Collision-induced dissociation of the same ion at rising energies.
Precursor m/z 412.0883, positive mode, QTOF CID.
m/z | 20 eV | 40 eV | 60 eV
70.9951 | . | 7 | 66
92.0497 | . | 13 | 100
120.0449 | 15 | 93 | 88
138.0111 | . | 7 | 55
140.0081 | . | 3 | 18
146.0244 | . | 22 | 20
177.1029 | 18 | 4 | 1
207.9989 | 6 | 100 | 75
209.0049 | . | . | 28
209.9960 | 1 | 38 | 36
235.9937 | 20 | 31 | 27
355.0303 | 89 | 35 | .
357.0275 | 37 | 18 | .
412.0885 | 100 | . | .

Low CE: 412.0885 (C21H19ClN3O2S+) most intense. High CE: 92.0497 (C6H6N+) most intense.
adduct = [M+H]+
formula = C21H18ClN3O2S
smiles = O=C(Cc1csc(-c2ccccc2Cl)n1)Nc1cccc(C(=O)NC2CC2)c1
